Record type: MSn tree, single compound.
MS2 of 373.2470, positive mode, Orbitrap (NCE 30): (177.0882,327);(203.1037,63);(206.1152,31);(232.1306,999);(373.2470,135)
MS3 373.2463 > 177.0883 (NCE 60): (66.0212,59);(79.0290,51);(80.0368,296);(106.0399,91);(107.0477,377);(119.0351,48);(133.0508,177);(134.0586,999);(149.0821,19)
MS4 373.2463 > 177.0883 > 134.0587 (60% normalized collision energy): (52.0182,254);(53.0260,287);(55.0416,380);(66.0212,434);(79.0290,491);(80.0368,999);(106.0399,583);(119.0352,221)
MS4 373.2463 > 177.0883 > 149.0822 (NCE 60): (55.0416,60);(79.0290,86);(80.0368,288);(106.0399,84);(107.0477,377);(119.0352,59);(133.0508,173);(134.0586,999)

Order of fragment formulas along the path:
C18H29N8O+ -(C11H20N2O)-> C7H9N6+ -(CH3N2)-> C6H6N4+
C18H29N8O+ -(C11H20N2O)-> C7H9N6+ -(N2)-> C7H9N4+
Adduct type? [M+H]+
Formula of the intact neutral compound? C18H28N8O
Structure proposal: O=C(CN1CCN(c2ncnc3c2nnn3C)CC1)NC1CCC(C)CC1
